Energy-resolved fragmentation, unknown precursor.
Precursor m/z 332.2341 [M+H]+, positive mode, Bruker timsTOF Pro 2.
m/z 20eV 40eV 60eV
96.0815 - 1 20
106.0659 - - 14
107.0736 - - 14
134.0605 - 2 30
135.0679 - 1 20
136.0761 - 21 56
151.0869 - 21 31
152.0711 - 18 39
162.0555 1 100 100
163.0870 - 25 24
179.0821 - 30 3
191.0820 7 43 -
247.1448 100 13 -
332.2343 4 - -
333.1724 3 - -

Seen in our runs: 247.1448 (C14H19N2O2+) tops the low-energy scan, 162.0555 (C9H8NO2+) tops the high-energy scan.
{"fragments": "247.1448 C14H19N2O2+; 191.0820 C10H11N2O2+; 179.0821 C9H11N2O2+; 163.0870 C9H11N2O+; 162.0555 C9H8NO2+; 151.0869 C8H11N2O+; 136.0761 C8H10NO+; 135.0679 C8H9NO+", "formula": "C19H29N3O2", "smiles": "Cc1cn(C)c(CC(=O)N2CCCC2C)c1C(=O)N1CCCC1C"}
